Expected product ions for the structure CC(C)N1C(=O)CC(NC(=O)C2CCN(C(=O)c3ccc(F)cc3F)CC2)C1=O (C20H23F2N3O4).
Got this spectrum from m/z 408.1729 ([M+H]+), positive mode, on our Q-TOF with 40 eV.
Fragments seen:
>30%: 141.015 [C7H3F2O+],224.088 [C12H12F2NO+] | 5-30%: 170.042 [C8H6F2NO+]
Ion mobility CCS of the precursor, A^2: 188.3
